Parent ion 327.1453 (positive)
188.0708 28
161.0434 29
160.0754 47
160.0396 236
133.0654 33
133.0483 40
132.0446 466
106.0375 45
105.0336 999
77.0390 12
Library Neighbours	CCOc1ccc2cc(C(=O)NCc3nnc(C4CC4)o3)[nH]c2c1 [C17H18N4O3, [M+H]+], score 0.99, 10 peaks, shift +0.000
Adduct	[M+H]+
Candidate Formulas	C17H18N4O3 (+0.4 ppm), C17H26O2S2 (+1.8 ppm), C10H24ClN6O2P (-2.0 ppm), C9H19FN6O6 (+9.2 ppm); 46 CHNOPSFCl formulas within 10 ppm
Formula	C17H18N4O3
Precursor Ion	C17H19N4O3+
Fragments	160.0754 C10H10NO+; 160.0396 C9H6NO2+; 132.0446 C8H6NO+
Name	N-[(3-cyclopropyl-1,2,4-oxadiazol-5-yl)methyl]-6-ethoxy-1H-indole-2-carboxamide
Smiles	c12ccc(OCC)cc1[nH]c(C(=O)NCc1nc(C3CC3)no1)c2
Instrument	Bruker timsTOF Pro 2
Collision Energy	60 eV
Ccs	255.3
